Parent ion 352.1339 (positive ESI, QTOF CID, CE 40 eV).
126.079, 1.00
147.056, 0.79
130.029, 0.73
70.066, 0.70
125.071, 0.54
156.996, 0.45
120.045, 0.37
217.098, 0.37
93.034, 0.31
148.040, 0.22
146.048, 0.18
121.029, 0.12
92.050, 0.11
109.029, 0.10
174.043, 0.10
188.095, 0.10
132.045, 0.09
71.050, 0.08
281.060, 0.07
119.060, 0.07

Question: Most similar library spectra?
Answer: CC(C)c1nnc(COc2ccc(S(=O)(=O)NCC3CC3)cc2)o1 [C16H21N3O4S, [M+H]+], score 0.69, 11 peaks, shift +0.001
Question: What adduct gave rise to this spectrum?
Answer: [M+H]+
Question: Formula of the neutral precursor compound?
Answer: C16H21N3O4S
Question: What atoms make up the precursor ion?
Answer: C16H22N3O4S+
Question: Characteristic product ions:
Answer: 70.066 = pyrrolinium (proline/pyrrolidine immonium)
Question: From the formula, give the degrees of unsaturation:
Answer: 8
Question: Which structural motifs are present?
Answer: sulfonamide, benzene ring, pyrrolidine
Question: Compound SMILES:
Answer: CC(C)c1nnc(COc2ccc(S(=O)(=O)N3CCCC3)cc2)o1
